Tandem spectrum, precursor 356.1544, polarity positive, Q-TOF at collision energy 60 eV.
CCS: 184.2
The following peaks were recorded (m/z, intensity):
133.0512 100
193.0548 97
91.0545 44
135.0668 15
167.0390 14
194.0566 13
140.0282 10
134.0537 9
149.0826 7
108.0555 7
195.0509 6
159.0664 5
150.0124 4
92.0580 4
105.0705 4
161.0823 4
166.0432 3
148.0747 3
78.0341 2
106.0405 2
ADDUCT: [M+H]+
FORMULA: C18H21N5OS
SMILES: CCN(Cc1ccccc1)C(=O)C(C)Sc1ncnc2c1cnn2C
NAME: N-benzyl-N-ethyl-2-({1-methyl-1H-pyrazolo[3,4-d]pyrimidin-4-yl}sulfanyl)propanamide
